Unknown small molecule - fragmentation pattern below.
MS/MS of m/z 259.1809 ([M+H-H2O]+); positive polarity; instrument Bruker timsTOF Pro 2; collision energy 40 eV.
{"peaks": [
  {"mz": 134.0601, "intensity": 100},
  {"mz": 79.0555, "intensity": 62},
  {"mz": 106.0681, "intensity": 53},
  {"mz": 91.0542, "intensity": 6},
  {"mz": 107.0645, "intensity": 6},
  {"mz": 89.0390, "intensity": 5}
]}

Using [M+H-H2O]+, the arithmetic 259.1809 + 17.0033 gives 276.1842 Da for M.
Searched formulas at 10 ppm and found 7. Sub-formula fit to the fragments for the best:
C16H24N2O2 +1.5 ppm, 74%
C13H25FN2O3 -2.7 ppm, 50%
C9H21FN8O +7.1 ppm, 72%
Best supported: C16H24N2O2, mass error +1.5 ppm, RDBE 6.
Main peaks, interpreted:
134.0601 C8H8NO+, loss of C8H15N
91.0542 C7H7+, loss of C9H16N2O; benzyl/tropylium
89.0390 C7H5+, loss of C9H18N2O
79.0555 C6H7+, loss of C10H16N2O
Fragment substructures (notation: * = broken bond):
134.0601 *Cc1cccc(C(N)=O)c1
91.0542 *Cc1cccc(*)c1
89.0390 *Cc1cccc(*)c1
79.0555 *c1cccc(*)c1
With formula C16H24N2O2, the structure that explains the spectrum is NC(=O)c1cccc(CNCC2(O)CCCCCC2)c1.
